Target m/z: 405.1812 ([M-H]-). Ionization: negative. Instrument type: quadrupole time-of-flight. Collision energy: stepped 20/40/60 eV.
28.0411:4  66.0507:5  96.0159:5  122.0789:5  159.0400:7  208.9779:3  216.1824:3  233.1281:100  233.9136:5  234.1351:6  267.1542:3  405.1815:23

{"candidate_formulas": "C13H27F4N6O2P (+3.8 ppm), C22H25F3N2O2 (+4.1 ppm), C16H27FN4O7 (+5.2 ppm), C17H28F2N4O3S (+8.5 ppm), C13H27FN10S2 (+9.6 ppm); 116 CHNOPSFCl formulas within 10 ppm", "formula": "C22H25F3N2O2", "smiles": "C(=O)(NCCc1ccc(C(F)(F)F)cc1)C(NC(=O)c1ccccc1C)C(C)C", "name": "3-methyl-2-[(2-methylphenyl)formamido]-N-{2-[4-(trifluoromethyl)phenyl]ethyl}butanamide"}
